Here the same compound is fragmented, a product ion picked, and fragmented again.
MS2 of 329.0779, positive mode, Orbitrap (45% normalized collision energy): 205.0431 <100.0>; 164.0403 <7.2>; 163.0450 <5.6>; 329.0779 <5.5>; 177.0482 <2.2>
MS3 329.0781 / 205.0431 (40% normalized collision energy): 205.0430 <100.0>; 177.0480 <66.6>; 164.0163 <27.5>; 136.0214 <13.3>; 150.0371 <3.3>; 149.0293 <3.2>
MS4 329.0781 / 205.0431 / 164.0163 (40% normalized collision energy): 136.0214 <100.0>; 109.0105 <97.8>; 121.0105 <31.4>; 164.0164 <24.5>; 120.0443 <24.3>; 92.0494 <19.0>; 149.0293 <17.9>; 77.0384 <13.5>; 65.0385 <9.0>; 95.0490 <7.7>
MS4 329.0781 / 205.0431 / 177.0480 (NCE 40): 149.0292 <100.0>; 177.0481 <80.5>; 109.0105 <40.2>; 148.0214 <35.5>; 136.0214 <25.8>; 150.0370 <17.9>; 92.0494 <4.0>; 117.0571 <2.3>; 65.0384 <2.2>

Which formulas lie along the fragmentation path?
C17H17N2OS2+, minus C7H8S gives C10H9N2OS+, minus C2H3N gives C8H6NOS+
C17H17N2OS2+, minus C7H8S gives C10H9N2OS+, minus CO gives C9H9N2S+
Precursor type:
[M+H]+
Elemental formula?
C17H16N2OS2
SMILES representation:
C(Sc1ccc(C)cc1)C(=O)Nc1ccc2nc(C)sc2c1
